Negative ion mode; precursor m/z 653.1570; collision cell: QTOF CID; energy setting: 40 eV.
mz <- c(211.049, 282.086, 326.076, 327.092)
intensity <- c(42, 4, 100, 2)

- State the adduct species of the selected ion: [2M-H]-
- Monoisotopic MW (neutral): 327.0831
- Composition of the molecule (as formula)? C14H12F3N3O3
- What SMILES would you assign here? CC(NC(=O)c1ccn(-c2cccc(C(F)(F)F)c2)n1)C(=O)O
- Title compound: (2R)-2-({1-[3-(trifluoromethyl)phenyl]-1H-pyrazol-3-yl}formamido)propanoic acid
